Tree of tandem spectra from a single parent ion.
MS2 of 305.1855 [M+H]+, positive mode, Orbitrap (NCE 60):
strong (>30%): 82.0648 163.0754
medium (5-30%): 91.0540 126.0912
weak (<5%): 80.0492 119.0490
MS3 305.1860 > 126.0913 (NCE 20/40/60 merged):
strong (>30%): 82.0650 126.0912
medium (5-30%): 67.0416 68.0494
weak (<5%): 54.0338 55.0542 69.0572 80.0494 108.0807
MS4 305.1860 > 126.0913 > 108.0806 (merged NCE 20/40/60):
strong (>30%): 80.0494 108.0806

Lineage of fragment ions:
C17H25N2O3+ -(C10H13NO2)-> C7H12NO+ -(H2O)-> C7H10N+
{"formula": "C17H24N2O3", "smiles": "O=C(CCC1CCNC1)NCCc1ccc2c(c1)OCCO2"}
